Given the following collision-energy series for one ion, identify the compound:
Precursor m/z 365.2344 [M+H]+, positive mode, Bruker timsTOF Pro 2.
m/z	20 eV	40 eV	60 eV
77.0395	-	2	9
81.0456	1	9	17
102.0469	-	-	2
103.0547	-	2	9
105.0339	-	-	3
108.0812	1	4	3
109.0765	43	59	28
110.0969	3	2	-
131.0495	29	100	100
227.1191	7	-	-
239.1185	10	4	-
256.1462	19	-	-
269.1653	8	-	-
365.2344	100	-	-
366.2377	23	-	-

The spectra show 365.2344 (C22H29N4O+) as the strongest signal at low energy, with 131.0495 (C9H7O+) taking its place at high energy.
1. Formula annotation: C22H28N4O
2. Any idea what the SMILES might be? CCn1ccnc1CN(Cc1cc2ccccc2o1)C1CC12CCNCC2
3. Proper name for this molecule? N-[(1-benzofuran-2-yl)methyl]-N-[(1-ethyl-1H-imidazol-2-yl)methyl]-6-azaspiro[2.5]octan-1-amine
